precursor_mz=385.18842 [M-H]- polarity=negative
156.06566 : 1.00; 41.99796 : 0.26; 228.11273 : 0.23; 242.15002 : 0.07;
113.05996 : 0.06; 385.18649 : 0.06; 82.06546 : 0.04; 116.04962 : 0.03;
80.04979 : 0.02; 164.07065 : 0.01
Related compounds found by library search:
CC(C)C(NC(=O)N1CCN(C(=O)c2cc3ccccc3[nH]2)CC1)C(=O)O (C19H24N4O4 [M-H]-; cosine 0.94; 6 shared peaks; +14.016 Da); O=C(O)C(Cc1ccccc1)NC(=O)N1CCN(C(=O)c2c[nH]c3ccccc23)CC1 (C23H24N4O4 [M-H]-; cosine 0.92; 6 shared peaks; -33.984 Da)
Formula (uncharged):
C20H26N4O4
Fragment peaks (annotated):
242.15002 C11H20N3O3-; 41.99796 CNO-
Is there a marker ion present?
41.99796 = cyanate
Degree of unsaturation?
10
What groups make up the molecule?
carboxylic acid; amide; urea; benzene ring; indole; piperazine
Structural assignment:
CCC(C)C(NC(=O)N1CCN(C(=O)c2cc3ccccc3[nH]2)CC1)C(=O)O
Instrument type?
Orbitrap ID-X
CE:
merged NCE 20/30/60
